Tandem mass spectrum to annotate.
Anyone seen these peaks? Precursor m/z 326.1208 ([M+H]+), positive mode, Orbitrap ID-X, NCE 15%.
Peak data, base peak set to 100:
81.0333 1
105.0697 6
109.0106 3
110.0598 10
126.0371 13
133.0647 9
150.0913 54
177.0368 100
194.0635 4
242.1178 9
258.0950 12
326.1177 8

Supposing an [M+H]+ ion, M works out to 326.1208 - 1.0073 = 325.1135 Da.
Within 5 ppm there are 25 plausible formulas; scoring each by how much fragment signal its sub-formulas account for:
C19H19NO2S -0.4 ppm, 100%
C10H21FN5O2PS -0.7 ppm, 100%
C9H17F2N7O2S +0.8 ppm, 100%
C16H20FNO3S -3.9 ppm, 100%
C12H16FN7OS +4.4 ppm, 100%
Equal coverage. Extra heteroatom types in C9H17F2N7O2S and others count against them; C19H19NO2S stands (-0.4 ppm, RDBE 11).
Interpretation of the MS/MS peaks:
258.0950 C15H16NOS+, loss of C4H4O
242.1178 C15H16NO2+, loss of C4H4S
194.0635 C10H12NOS+, loss of C9H8O
177.0368 C10H9OS+, loss of C9H11NO
150.0913 C9H12NO+, loss of C10H8OS
133.0647 C9H9O+, loss of C10H11NOS
126.0371 C6H8NS+, loss of C13H12O2
110.0598 C6H8NO+, loss of C13H12OS
105.0697 C8H9+, loss of C11H11NO2S
Our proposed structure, O=C(CCc1ccccc1)NCC(c1ccco1)c1cccs1, matches the formula C19H19NO2S.
